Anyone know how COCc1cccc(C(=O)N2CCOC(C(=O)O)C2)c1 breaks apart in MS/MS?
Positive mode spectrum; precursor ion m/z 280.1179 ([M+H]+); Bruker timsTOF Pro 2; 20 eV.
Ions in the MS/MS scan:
119.0499[6](C8H7O+) 149.0609[100](C9H9O2+) 234.1134[3](C13H16NO3+) 248.0926[8](C13H14NO4+) 280.1187[6](C14H18NO5+)
CCS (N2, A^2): 162.4
